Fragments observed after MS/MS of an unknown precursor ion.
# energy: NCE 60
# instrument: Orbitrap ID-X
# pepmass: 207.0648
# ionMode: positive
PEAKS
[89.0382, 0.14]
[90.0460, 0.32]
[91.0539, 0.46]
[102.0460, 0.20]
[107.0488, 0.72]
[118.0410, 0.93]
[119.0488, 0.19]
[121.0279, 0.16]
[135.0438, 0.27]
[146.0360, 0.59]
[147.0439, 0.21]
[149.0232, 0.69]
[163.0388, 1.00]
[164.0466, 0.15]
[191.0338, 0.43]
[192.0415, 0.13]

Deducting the [M+H]+ adduct from the precursor gives 207.0648 - 1.0073 = 206.0575 Da.
Formula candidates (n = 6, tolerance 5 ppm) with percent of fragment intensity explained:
C9H12F2OS -0.8 ppm, 59%
C11H10O4 -1.9 ppm, 100%
C6H11ClN4O2 +2.3 ppm, 40%
C5H11N4O3P +3.1 ppm, 44%
C12H11FS +4.7 ppm, 17%
Peak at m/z 146.0360: consistent with C9H6O2+ from C11H10O4, impossible for C9H12F2OS.
Selected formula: C11H10O4 (error -1.9 ppm, RDBE 7).
With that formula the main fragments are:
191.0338 C10H7O4+, loss of CH4
163.0388 C9H7O3+, loss of C2H4O
149.0232 C8H5O3+, loss of C3H6O
146.0360 C9H6O2+, loss of C2H5O2
118.0410 C8H6O+, loss of C3H5O3
Fragmentation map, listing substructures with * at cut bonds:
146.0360 *c1ccc2ccc(=O)oc2c1*
The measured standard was 7,8-Dimethoxycoumarin (C11H10O4), SMILES COc1ccc2ccc(=O)oc2c1OC.
Predicted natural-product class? Shikimates and Phenylpropanoids / Coumarins / Simple coumarins
